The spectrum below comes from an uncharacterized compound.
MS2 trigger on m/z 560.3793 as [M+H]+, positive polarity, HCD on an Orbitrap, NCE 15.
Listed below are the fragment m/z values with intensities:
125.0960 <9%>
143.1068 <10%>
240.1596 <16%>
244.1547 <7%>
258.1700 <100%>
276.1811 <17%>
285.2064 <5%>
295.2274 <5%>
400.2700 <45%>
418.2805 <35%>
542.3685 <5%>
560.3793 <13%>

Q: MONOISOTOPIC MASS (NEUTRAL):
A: 559.3720
Q: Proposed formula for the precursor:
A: C29H54NO9+
Q: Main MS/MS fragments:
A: 418.2805 C21H40NO7+, 400.2700 C21H38NO6+, 276.1811 C13H26NO5+, 258.1700 C13H24NO4+, 244.1547 C12H22NO4+, 240.1596 C13H22NO3+, 143.1068 C8H15O2+, 125.0960 C8H13O+
Q: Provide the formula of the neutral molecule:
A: C29H53NO9
Q: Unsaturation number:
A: 4
Q: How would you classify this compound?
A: Organic acids and derivatives > Carboxylic acids and derivatives > Amino acids, peptides, and analogues
Q: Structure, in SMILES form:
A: CC(C)CCCCC(CC(=O)NC(CO)C(=O)O)OC(=O)CC(CCC(C)C)OC(=O)CC(O)CCC(C)C
